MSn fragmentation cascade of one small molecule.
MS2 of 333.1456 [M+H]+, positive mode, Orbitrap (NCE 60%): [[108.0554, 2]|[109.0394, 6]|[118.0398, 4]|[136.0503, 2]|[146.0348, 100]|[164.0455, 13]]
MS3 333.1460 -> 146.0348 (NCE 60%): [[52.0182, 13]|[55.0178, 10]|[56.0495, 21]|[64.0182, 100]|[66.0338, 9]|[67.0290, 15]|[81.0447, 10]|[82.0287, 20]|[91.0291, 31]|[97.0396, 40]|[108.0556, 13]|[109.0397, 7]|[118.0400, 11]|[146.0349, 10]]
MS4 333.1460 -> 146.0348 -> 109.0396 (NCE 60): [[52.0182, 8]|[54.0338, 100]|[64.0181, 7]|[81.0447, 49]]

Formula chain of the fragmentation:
C18H17N6O+ -(C11H13N3)-> C7H4N3O+
Neutral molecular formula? C18H16N6O. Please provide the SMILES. Cc1cc(C)n(-c2cccc(NC(=O)c3cnn4cccnc34)c2)n1.
